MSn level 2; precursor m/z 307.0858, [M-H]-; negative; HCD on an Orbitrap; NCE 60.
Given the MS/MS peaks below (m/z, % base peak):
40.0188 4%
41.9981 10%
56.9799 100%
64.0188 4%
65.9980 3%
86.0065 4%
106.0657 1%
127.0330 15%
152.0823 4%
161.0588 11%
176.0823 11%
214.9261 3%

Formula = C13H16N4O3S
Smiles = Cc1nn(C)c(C)c1C(=O)NCCc1nc(C(=O)O)cs1
